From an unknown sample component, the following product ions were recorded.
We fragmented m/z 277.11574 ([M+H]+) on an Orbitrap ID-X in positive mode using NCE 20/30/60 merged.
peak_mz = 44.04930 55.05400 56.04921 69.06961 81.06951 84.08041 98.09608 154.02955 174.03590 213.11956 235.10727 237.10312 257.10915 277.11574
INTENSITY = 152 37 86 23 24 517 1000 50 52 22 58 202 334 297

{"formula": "C12H15F3N2O2", "smiles": "O=C(O)c1cn(CC2CCCCN2)cc1C(F)(F)F"}
